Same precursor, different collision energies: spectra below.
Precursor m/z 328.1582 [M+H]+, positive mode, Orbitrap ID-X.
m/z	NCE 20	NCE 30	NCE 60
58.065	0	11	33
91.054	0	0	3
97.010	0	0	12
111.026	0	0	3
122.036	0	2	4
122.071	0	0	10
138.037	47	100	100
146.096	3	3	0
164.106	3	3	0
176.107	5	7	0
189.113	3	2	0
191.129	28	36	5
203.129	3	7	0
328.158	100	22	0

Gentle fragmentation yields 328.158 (C17H22N5S+) as the main ion, while stronger fragmentation makes 138.037 (C7H8NS+) the main ion.
{"fragments": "191.129 C10H15N4+; 138.037 C7H8NS+; 58.065 C3H8N+", "formula": "C17H21N5S", "smiles": "c1(CN2CC3CN(c4ncccn4)CC3C2)nc2c(s1)CCC2"}
